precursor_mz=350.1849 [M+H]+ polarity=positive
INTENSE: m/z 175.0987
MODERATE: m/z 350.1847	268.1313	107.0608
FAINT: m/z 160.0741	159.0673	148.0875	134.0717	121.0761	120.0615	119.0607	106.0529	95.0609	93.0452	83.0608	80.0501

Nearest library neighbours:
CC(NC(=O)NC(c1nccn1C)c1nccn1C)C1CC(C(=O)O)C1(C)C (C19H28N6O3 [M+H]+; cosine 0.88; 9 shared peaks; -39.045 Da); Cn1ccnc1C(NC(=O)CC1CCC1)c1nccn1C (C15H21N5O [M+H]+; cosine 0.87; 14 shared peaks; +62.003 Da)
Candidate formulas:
C16H24ClN7 (-1.6 ppm), C18H27ClF3N (-2.3 ppm), C17H19N9 (+3.7 ppm), C13H27ClF3N3O2 (+9.3 ppm); 38 CHNOPSFCl formulas within 10 ppm
Molecular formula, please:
C17H19N9
What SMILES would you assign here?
Cn1ccnc1C(Nc1ncnc2c1ncn2C1CC1)c1nccn1C
Instrument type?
Bruker timsTOF Pro 2
CE:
20/40/60 eV combined
CCS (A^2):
185.5
